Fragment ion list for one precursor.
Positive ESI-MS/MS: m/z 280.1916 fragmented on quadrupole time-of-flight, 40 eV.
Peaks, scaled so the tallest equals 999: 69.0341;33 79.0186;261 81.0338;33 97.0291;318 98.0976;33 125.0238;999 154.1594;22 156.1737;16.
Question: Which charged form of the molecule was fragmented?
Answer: [M+H]+
Question: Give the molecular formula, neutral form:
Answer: C16H25NO3
Question: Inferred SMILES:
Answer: CC(C)CC1CCCCCN1Cc1ccc(C(=O)O)o1
Question: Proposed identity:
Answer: 5-{[2-(2-methylpropyl)azepan-1-yl]methyl}furan-2-carboxylic acid
